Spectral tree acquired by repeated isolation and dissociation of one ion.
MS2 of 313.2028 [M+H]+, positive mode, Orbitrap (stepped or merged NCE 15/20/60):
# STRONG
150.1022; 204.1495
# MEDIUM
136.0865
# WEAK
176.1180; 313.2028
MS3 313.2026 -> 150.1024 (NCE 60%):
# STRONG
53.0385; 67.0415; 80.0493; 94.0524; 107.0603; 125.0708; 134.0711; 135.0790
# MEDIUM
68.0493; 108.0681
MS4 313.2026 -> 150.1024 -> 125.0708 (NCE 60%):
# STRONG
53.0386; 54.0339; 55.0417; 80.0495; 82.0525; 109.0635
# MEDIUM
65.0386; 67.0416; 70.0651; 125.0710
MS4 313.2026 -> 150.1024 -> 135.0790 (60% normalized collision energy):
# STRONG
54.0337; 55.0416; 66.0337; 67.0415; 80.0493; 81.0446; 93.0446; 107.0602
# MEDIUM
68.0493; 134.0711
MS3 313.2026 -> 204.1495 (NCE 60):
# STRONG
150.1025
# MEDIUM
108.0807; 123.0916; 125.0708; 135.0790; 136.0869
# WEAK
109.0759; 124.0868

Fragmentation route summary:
C18H25N4O+ -(C10H13NO)-> C8H12N3+ -(CH3)-> C7H9N3+
C18H25N4O+ -(C6H7NO)-> C12H18N3+
formula: C18H24N4O
smiles: CCc1cnc(N2CCCC(COc3ccnc(C)c3)C2)nc1
